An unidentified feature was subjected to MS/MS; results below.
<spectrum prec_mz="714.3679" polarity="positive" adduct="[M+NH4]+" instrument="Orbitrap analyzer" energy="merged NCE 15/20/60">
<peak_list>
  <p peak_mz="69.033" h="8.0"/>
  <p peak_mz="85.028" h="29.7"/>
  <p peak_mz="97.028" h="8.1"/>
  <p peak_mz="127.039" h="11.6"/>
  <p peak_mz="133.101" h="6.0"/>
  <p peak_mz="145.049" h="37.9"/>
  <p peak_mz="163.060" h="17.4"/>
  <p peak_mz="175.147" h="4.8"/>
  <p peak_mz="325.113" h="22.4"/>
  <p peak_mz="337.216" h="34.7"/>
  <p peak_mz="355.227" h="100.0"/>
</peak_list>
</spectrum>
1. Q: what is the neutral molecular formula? C35H52O14
2. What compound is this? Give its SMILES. CC12CCC(OC3OC(CO)C(O)C(OC4OC(CO)C(O)C(O)C4O)C3O)CC1=CCC1C2CCC2(C)C(=C3COC(=O)C3)CCC12O
